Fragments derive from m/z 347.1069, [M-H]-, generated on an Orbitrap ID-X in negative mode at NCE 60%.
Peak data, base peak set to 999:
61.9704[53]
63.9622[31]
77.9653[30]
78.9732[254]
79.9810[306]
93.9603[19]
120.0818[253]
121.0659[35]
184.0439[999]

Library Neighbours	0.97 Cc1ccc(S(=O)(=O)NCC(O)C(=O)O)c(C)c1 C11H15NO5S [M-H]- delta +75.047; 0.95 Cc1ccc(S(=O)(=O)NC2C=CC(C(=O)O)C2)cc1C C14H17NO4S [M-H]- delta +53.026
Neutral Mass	348.1144
Candidate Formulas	C17H20N2O4S (-0.6 ppm), C9H22ClFN6O3S (-1.4 ppm), C25H16O2 (-2.5 ppm), C10H17FN8O3S (+3.9 ppm); 49 CHNOPSFCl formulas within 5 ppm
Formula	C17H20N2O4S
Fragments	184.0439 C8H10NO2S-, 120.0818 C8H10N-, 79.9810 H2NO2S-, 78.9732 HNO2S-, 61.9704 NOS-
Groups	carboxylic acid; sulfonamide; benzene ring; pyridine
Smiles	Cc1ccc(C)c(S(=O)(=O)NCC(Cc2ccccn2)C(=O)O)c1
